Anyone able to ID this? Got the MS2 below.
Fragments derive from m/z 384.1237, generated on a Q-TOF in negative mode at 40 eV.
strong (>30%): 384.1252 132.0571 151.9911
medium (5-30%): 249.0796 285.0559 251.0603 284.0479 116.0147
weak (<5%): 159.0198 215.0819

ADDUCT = [M-H]-
FORMULA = C19H20ClN5O2
SMILES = CC(C)CNC(=O)c1ccc(NC(=O)c2cnc3c(cnn3C)c2)cc1Cl
